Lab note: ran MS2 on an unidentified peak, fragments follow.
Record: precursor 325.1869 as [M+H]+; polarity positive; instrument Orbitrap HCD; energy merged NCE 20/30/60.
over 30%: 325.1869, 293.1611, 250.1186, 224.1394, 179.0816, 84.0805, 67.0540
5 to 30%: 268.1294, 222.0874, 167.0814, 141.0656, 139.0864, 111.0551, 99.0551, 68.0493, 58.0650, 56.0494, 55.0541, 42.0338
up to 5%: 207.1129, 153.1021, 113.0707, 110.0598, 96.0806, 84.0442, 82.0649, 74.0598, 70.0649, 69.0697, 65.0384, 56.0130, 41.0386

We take [M+H]+, so the intact neutral weighs 325.1869 - 1.0073 = 324.1796 Da.
12 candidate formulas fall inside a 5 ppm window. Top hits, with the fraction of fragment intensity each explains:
C13H26F2N4OS +0.3 ppm, 86%
C15H24N4O4 -0.4 ppm, 100%
C10H25ClN8O2 +2.2 ppm, 82%
C9H25N8O3P +2.8 ppm, 90%
C16H25FN4S +3.8 ppm, 53%
Consensus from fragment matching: C15H24N4O4 (-0.4 ppm error, RDBE 6).
Fragments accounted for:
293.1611 C14H21N4O3+, loss of methanol (CH4O)
268.1294 C12H18N3O4+, loss of C3H7N
250.1186 C12H16N3O3+, loss of C3H9NO
224.1394 C11H18N3O2+, loss of C4H7NO2
179.0816 C9H11N2O2+, loss of C6H14N2O2
141.0656 C6H9N2O2+, loss of C9H16N2O2
84.0805 C5H10N+, loss of C10H15N3O4; tetrahydropyridinium (piperidine type)
68.0493 C4H6N+, loss of C11H19N3O4
67.0540 C5H7+, loss of C10H18N4O4
Portions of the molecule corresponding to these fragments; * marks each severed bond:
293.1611 *CCNC(=O)N1CCC(N2CC(=O)N(C3CC3)C2=O)CC1
268.1294 *C(=O)CN(C(*)=O)C1CCN(C(=O)NCCOC)CC1
250.1186 *C(=O)N1CCC(N2CC(=O)N(C3CC3)C2=O)CC1
224.1394 *N1CCC(N2CC(=O)N(C3CC3)C2=O)CC1
Name: 4-(3-cyclopropyl-2,4-dioxoimidazolidin-1-yl)-N-(2-methoxyethyl)piperidine-1-carboxamide; Formula: C15H24N4O4; SMILES: COCCNC(=O)N1CCC(N2CC(=O)N(C3CC3)C2=O)CC1
